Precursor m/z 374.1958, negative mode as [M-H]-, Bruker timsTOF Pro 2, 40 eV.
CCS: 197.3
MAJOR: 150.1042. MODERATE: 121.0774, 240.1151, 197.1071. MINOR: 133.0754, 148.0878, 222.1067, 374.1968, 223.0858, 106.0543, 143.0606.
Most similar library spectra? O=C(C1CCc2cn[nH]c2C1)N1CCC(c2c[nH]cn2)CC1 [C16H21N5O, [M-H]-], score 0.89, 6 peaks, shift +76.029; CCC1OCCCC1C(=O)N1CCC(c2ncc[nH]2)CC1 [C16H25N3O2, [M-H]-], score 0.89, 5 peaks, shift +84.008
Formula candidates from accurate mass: C25H29NS (+2.7 ppm), C17H33N3O2S2 (+4.4 ppm), C16H32F3NO3S (-6.5 ppm), C22H25N5O (-7.6 ppm), C15H24F3N7O (+9.7 ppm); 49 CHNOPSFCl formulas within 10 ppm
Formula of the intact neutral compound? C22H25N5O
Identify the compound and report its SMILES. C(=O)(C1CCn2c(cnc2-c2ccccc2)C1)N1CCC(c2ccn[nH]2)CC1
Which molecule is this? 1-{3-phenyl-5H,6H,7H,8H-imidazo[1,5-a]pyridine-7-carbonyl}-4-(1H-pyrazol-5-yl)piperidine
